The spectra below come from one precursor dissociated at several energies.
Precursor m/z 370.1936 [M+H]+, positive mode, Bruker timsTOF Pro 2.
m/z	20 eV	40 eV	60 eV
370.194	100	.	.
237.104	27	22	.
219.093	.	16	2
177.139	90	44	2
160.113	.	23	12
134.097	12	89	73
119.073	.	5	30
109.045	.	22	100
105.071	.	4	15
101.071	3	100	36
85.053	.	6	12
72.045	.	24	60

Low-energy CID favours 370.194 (C21H25FN3O2+), whereas high-energy CID favours 109.045 (C7H6F+).
1. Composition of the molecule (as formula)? C21H24FN3O2
2. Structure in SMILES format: CN1CCN(C(=O)CNC(=O)Cc2cccc(F)c2)C(c2ccccc2)C1
